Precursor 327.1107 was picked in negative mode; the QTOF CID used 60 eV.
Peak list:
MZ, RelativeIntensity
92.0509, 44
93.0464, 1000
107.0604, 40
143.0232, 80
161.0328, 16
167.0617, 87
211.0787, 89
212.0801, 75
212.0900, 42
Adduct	[M-H]-
Formula	C16H16N4O4
Fragments	143.0232 C8H3N2O-, 107.0604 C6H7N2-, 93.0464 C5H5N2-, 92.0509 C6H6N-
Smiles	Cc1nccc(C(=O)Nc2ccc(C(=O)NCCC(=O)O)cc2)n1
